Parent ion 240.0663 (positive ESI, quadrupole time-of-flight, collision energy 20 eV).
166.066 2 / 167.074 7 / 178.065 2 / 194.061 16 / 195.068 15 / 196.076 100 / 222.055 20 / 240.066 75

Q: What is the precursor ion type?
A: [M+H]+
Q: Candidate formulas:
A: C7H9N7OS (+0.4 ppm), C11H10FNO4 (-1.5 ppm), C14H9NO3 (+3.3 ppm), C6H13N3O5S (+6.0 ppm); 18 CHNOPSFCl formulas within 10 ppm
Q: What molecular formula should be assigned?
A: C14H9NO3
Q: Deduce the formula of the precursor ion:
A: C14H10NO3+
Q: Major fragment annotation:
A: 222.055 C14H8NO2+, 196.076 C13H10NO+, 195.068 C13H9NO+, 194.061 C13H8NO+, 167.074 C12H9N+
Q: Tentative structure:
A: c1ccccc1-c1onc2ccc(C(=O)O)cc12
